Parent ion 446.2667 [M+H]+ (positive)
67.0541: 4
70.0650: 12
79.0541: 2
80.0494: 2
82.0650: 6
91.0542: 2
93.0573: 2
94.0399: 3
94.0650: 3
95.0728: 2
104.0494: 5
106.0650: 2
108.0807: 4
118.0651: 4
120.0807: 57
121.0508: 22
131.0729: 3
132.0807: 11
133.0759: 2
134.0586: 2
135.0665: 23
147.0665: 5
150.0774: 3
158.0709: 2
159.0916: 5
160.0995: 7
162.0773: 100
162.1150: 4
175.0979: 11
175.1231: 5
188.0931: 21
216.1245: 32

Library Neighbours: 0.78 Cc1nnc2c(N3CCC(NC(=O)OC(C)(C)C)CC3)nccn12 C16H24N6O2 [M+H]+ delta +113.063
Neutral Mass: 445.2590
Formula: C25H31N7O
Fragments: 216.1245 C11H14N5+; 188.0931 C9H10N5+; 162.0773 C7H8N5+; 135.0665 C6H7N4+; 132.0807 C9H10N+; 121.0508 C5H5N4+; 120.0807 C8H10N+; 70.0650 C4H8N+
Smiles: Cc1nnc2ccc(N3CCC(OCC#CCN4CCN(c5ccccc5)CC4)CC3)nn12
Instrument: Orbitrap ID-X
Collision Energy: NCE 60%
